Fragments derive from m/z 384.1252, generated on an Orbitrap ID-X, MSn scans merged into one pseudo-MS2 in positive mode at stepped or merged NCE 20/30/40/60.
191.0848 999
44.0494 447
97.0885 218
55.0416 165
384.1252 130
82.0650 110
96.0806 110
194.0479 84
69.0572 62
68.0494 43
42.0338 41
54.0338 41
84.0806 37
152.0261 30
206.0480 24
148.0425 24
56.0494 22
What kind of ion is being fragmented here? [M+H]+. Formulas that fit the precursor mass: C22H14FN5O (-0.8 ppm), C16H22ClN5O2S (-0.9 ppm), C17H17N7O2S (+3.9 ppm); 62 CHNOPSFCl formulas within 5 ppm. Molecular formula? C16H22ClN5O2S. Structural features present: tertiary amine, sulfonamide, benzene ring, piperidine, aryl chloride. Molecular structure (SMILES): CNS(=O)(=O)C1CCN(Cc2nnc(-c3ccc(Cl)cc3)n2C)CC1.
